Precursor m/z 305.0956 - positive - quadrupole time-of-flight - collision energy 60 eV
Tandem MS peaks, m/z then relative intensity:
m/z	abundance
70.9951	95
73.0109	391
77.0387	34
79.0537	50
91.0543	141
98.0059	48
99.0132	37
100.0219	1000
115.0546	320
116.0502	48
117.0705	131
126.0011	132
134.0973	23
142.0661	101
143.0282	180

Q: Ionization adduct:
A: [M+H]+
Q: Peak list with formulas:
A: 143.0282 C5H7N2OS+, 142.0661 C10H8N+, 126.0011 C5H4NOS+, 117.0705 C9H9+, 115.0546 C9H7+, 100.0219 C4H6NS+, 91.0543 C7H7+, 79.0537 C6H7+
Q: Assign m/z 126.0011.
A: C5H4NOS+
Q: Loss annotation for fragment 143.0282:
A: C10H10O2
Q: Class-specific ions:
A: 77.0387 = phenyl
Q: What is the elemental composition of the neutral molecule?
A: C15H16N2O3S
Q: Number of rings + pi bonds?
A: 9
Q: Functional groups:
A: carboxylic acid; amide; benzene ring; thiazole
Q: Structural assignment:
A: CCC(NC(=O)c1scnc1C)(C(=O)O)c1ccccc1
